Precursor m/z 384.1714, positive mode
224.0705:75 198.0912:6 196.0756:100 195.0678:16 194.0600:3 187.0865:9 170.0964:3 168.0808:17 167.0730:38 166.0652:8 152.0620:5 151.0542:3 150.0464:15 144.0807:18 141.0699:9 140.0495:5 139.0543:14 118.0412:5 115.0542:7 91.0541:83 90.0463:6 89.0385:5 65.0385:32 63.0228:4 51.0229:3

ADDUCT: [M+H]+
NEUTRAL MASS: 383.1634
CANDIDATE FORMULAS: C19H24F3N3S (-0.5 ppm), C24H21N3O2 (+1.9 ppm), C16H22F5N3O2 (+2.4 ppm), C9H25F3N7O4P (-4.3 ppm); 42 CHNOPSFCl formulas within 5 ppm
FORMULA: C24H21N3O2
SMILES: O=C(NCCc1c[nH]c2ccccc12)c1cc2occc2n1Cc1ccccc1
INSTRUMENT: Orbitrap ID-X, MSn scans merged into one pseudo-MS2
COLLISION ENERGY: merged NCE 15/20/40/60
